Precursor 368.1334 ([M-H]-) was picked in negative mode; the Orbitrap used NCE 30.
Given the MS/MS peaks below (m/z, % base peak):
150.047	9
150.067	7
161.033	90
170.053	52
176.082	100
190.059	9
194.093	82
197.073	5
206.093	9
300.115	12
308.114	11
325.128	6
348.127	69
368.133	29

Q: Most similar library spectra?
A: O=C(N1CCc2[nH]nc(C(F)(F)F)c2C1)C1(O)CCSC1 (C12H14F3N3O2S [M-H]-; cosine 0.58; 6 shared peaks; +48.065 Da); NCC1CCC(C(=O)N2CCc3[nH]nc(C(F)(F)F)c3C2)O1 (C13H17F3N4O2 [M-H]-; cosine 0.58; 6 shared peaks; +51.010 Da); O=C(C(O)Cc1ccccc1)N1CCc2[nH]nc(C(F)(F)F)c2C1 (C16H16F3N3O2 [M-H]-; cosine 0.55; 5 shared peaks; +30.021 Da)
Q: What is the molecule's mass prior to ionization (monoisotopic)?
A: 369.1413
Q: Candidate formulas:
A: C11H19ClF3N9 (+0.7 ppm), C16H18F3N5O2 (-1.6 ppm), C13H28ClN5OS2 (-4.6 ppm); 42 CHNOPSFCl formulas within 5 ppm
Q: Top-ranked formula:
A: C16H18F3N5O2
Q: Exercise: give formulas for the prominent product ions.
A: 348.127 C16H16F2N5O2-, 308.114 C16H14N5O2-, 206.093 C10H12N3O2-, 194.093 C9H12N3O2-, 176.082 C9H10N3O-, 170.053 C7H6F2N3-, 161.033 C6H4F3N2-, 150.047 C7H5FN3-
Q: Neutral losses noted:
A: FH (hydrogen fluoride) to 348.127
Q: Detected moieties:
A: amide; pyrazole; trifluoromethyl
Q: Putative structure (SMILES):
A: CC1Cc2c(C(=O)N3CCc4[nH]nc(C(F)(F)F)c4C3)n[nH]c2C(C)O1
